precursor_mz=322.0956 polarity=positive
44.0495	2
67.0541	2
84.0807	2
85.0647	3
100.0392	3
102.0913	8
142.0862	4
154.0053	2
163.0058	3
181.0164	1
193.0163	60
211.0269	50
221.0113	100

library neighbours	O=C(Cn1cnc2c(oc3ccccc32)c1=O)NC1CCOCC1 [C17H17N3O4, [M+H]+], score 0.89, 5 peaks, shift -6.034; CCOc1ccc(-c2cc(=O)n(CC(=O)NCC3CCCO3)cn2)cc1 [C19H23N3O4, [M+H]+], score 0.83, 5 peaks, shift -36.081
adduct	[M+H]+
neutral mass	321.0880
candidate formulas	C15H16ClN3O3 (+0.9 ppm), C14H16N3O4P (+1.5 ppm), C10H19ClF3N3OS (-1.9 ppm), C13H20FNO3S2 (+4.5 ppm), C11H9F2N9O (-4.6 ppm); 31 CHNOPSFCl formulas within 5 ppm
formula	C15H16ClN3O3
fragments	221.0113 C10H6ClN2O2+, 193.0163 C9H6ClN2O+, 142.0862 C7H12NO2+, 102.0913 C5H12NO+, 85.0647 C5H9O+
rdbe	9
smiles	O=C(Cn1cnc2cc(Cl)ccc2c1=O)NCC1CCCO1
instrument	Orbitrap ID-X
collision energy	NCE 30
